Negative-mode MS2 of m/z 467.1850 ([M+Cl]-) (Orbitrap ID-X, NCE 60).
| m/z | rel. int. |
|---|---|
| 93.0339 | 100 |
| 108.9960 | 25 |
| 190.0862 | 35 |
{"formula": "C25H28N4O3", "groups": "amide; methoxy; benzene ring; piperidine; pyrazole", "smiles": "COc1ccccc1C(=O)NC1CCN(C(=O)c2cc(-c3ccc(C)cc3C)n[nH]2)CC1"}
